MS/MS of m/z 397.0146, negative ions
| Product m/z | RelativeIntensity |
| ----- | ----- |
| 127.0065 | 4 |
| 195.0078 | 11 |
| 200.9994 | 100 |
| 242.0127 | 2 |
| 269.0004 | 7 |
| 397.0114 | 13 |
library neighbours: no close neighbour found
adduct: [M-H]-
candidate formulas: C16H10ClF3N4OS (+0.7 ppm), C13H8F2N6O5S (-6.6 ppm), C21H12ClFO3S (+9.8 ppm); 250 CHNOPSFCl formulas within 10 ppm
formula: C16H10ClF3N4OS
fragments: 269.0004 C11H4F3N2OS-
smiles: Cc1ncc(Cl)c(C(=O)Nc2nc(-c3ccccc3C(F)(F)F)cs2)n1
name: 5-chloro-2-methyl-N-{4-[2-(trifluoromethyl)phenyl]-1,3-thiazol-2-yl}pyrimidine-4-carboxamide
instrument: Bruker timsTOF Pro 2
collision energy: 40 eV
ccs: 189.2
